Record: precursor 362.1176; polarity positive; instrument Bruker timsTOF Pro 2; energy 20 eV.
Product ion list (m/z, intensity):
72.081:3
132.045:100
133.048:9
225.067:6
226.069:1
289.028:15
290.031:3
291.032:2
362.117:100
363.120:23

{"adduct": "[M+H]+", "neutral_mass": "361.1096", "candidate_formulas": "C10H16F5N7S (-1.3 ppm), C17H19N3O4S (+1.9 ppm), C15H18F3N3O2S (+8.7 ppm), C13H23Cl2F2N3O2 (-8.9 ppm); 95 CHNOPSFCl formulas within 10 ppm", "formula": "C17H19N3O4S", "name": "1-[(1,3-benzoxazol-2-yl)methyl]-N,N-diethyl-6-oxo-1,6-dihydropyridine-3-sulfonamide", "smiles": "c1cccc2oc(Cn3cc(S(=O)(=O)N(CC)CC)ccc3=O)nc12"}
